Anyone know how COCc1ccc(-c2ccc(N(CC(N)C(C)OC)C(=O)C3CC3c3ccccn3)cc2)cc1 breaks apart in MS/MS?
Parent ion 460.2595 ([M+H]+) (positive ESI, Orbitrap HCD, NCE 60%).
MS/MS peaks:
MZ | int | Ion
:-: | :-: | :-:
45.033 | 4 | C2H5O+
55.054 | 6 | C4H7+
59.049 | 16 | C3H7O+
70.065 | 3 | C4H8N+
71.049 | 3 | C4H7O+
73.064 | 8 | C4H9O+
85.064 | 13 | C5H9O+
91.054 | 7 | C7H7+
117.057 | 8 | C8H7N+
118.065 | 100 | C8H8N+
145.076 | 20 | C9H9N2+
146.060 | 40 | C9H8NO+
185.108 | 3 | C12H13N2+
195.104 | 6 | C14H13N+
226.123 | 28 | C15H16NO+
234.128 | 3 | C17H16N+
